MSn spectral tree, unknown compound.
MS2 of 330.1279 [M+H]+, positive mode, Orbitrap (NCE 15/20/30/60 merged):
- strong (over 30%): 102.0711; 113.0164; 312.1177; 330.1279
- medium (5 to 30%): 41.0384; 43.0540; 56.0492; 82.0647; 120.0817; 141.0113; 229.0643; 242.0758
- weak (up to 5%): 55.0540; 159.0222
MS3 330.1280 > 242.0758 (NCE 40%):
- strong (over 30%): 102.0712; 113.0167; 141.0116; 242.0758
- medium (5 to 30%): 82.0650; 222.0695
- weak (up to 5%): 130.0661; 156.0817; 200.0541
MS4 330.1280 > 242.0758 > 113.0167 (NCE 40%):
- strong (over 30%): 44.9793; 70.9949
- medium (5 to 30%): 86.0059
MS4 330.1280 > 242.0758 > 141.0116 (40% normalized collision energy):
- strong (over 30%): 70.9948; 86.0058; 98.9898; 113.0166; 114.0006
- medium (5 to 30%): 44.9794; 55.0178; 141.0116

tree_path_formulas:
C14H21FN3O3S+ -(C4H8O2)-> C10H13FN3OS+ -(C6H8FNO)-> C4H5N2S+
C14H21FN3O3S+ -(C4H8O2)-> C10H13FN3OS+ -(C5H8FN)-> C5H5N2OS+
{"formula": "C14H20FN3O3S", "smiles": "CC(C)C(=O)Nc1nc(CC(=O)N2CC(F)CC2CO)cs1"}
